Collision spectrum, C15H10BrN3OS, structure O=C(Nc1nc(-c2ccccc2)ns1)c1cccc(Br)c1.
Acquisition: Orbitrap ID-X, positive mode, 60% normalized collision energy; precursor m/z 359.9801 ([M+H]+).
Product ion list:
# above 30% of base peak
182.943 [C7H4BrO+]
# 5-30%
94.041 172.959
# below 5%
97.010 186.921
